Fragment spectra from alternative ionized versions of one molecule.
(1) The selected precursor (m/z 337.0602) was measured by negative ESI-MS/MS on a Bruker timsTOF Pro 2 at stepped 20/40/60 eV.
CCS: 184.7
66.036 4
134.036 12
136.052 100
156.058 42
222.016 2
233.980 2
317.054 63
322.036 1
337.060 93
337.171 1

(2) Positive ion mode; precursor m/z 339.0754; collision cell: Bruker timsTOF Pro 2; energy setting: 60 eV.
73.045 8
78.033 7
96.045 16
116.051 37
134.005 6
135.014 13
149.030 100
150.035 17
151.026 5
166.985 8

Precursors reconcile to 338.0675 from 337.0602 as [M-H]-, 338.0681 from 339.0754 as [M+H]+.
Molecular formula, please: C14H15FN4OS2
Exercise: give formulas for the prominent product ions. from the [M+H]+ precursor, 116.051 C5H7FNO+, 96.045 C5H6NO+, 78.033 C5H4N+, 73.045 C4H6F+
State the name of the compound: (3S)-3-fluoro-N-{3-[4-(methylsulfanyl)phenyl]-1,2,4-thiadiazol-5-yl}pyrrolidine-1-carboxamide
Which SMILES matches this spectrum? C1CC(F)CN1C(=O)Nc1nc(-c2ccc(SC)cc2)ns1
